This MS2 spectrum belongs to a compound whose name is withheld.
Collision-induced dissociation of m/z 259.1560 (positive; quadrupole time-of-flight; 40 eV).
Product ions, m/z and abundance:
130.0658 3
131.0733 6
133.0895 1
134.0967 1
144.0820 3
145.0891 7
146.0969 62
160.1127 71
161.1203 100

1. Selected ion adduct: [M+H]+
2. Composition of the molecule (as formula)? C14H18N4O
3. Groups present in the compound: aniline nitrogen; benzene ring
4. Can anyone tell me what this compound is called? 5-[(7,8-dimethyl-1,2,3,4-tetrahydroquinolin-1-yl)methyl]-2,3-dihydro-1H-1,2,4-triazol-3-one
5. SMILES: C1CCN(Cc2nc(=O)[nH][nH]2)c2c1ccc(C)c2C
